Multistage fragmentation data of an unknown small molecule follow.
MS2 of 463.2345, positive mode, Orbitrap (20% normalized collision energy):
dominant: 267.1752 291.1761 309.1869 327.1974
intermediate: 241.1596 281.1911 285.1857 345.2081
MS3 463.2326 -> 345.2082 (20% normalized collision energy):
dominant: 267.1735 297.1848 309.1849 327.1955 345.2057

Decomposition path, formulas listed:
C25H35O8+ -(C4H6O4)-> C21H29O4+
adduct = [M+H]+
formula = C25H34O8
name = hydrocortisone hemisuccinate
smiles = CC12CCC(=O)C=C1CCC1C2C(O)CC2(C)C1CCC2(O)C(=O)COC(=O)CCC(=O)O
